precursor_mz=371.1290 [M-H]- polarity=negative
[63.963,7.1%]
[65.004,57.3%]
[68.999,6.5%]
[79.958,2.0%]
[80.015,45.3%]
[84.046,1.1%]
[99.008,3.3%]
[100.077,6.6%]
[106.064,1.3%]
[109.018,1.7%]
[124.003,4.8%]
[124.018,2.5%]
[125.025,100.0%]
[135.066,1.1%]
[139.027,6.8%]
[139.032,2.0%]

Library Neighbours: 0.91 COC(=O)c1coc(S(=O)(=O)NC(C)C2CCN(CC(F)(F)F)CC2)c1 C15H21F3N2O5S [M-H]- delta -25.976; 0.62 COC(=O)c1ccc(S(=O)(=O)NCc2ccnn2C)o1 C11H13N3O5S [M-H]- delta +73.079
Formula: C16H24N2O6S
Smiles: COC(=O)c1coc(S(=O)(=O)NC2CCN(C(=O)CC(C)C)CC2)c1
Name: methyl 5-{[1-(3-methylbutanoyl)piperidin-4-yl]sulfamoyl}furan-3-carboxylate
Instrument: Bruker timsTOF Pro 2
Collision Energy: 60 eV
Ccs: 196.5
